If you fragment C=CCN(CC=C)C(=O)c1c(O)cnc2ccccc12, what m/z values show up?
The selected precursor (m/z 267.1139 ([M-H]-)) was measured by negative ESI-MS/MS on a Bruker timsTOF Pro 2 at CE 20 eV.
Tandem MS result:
strong (>30%): 267.113 [C16H15N2O2-] 144.045 [C9H6NO-]
medium (5-30%): 143.038 [C9H5NO-] 171.032 [C10H5NO2-] 210.055 [C13H8NO2-] 249.103 [C16H13N2O-] 128.050 [C9H6N-] 96.082 [C6H10N-]
